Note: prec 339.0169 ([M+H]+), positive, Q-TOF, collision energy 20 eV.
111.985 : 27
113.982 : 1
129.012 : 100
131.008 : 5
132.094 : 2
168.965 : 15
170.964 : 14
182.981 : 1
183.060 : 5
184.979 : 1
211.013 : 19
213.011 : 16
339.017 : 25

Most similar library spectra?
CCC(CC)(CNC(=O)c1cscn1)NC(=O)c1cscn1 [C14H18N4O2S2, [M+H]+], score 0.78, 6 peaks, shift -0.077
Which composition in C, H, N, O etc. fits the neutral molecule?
C14H15BrN2OS
Fragment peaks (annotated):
211.013 C10H12Br+; 129.012 C4H5N2OS+; 111.985 C4H2NOS+
What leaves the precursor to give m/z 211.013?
C4H4N2OS
Anyone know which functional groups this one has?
amide, benzene ring, thiazole, aryl bromide
Top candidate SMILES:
CC(C)(CNC(=O)c1cscn1)c1ccc(Br)cc1
